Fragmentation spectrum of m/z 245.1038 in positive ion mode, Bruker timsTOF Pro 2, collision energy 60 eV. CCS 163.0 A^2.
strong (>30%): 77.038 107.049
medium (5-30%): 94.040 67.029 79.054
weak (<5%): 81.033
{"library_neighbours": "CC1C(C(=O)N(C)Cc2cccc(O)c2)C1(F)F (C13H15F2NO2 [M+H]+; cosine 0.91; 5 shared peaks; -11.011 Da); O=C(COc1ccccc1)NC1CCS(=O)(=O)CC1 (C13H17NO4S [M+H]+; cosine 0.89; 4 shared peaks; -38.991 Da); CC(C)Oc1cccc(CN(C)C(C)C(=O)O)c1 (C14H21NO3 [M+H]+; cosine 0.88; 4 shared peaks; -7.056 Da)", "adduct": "[M+H]+", "formula": "C12H12N4O2", "fragments": "107.049 C7H7O+; 94.040 C4H4N3+; 77.038 C6H5+", "smiles": "Nc1nccnc1C(=O)NCc1ccc(O)cc1", "name": "3-amino-N-[(4-hydroxyphenyl)methyl]pyrazine-2-carboxamide"}
